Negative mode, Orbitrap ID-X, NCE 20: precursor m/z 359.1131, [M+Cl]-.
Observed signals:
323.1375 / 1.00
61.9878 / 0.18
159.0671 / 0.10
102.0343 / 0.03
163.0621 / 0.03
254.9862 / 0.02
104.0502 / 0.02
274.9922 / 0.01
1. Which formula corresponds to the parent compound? C15H16N8O
2. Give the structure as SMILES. O=C(Cn1nnc(-c2ccccc2)n1)NC1CCc2ncnn2C1
3. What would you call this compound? 2-(5-phenyl-2H-1,2,3,4-tetrazol-2-yl)-N-{5H,6H,7H,8H-[1,2,4]triazolo[1,5-a]pyridin-6-yl}acetamide
